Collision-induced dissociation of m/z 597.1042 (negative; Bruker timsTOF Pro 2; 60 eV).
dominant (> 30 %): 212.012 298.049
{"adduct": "[2M-H]-", "neutral_mass": "299.0561", "formula": "C13H14ClNO5", "smiles": "CC(CNC(=O)c1cc(Cl)c2c(c1)OCCO2)C(=O)O"}
